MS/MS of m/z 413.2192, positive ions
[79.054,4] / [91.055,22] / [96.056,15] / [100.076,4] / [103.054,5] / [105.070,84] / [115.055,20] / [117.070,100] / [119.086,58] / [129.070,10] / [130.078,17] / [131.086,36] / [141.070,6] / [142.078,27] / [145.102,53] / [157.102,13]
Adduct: [M+H]+
Empirical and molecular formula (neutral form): C22H28N4O4
Substructures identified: amide; benzene ring; morpholine; pyrazole
Structure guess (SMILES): Cc1ccc(C2(C(=O)Nc3ccn(CC(=O)N4CCOCC4)n3)CCOCC2)cc1
Which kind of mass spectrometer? Bruker timsTOF Pro 2
CE: 60 eV
CCS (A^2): 210.6
